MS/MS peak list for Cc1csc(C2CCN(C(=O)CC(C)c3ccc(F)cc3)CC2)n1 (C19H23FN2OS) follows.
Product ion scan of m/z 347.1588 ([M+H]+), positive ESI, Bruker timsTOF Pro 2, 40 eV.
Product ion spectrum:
#mass,abundance,Ion
82.0651,5,C5H8N+
100.0217,5,C4H6NS+
103.0544,10,C8H7+
109.0449,3,C7H6F+
123.0607,63,C8H8F+
126.0376,6,C6H8NS+
140.0530,4,C7H10NS+
149.1074,3,
150.1150,3,
154.0693,3,
166.0690,28,C9H12NS+
181.0799,18,C9H13N2S+
183.0957,100,
185.0925,6,
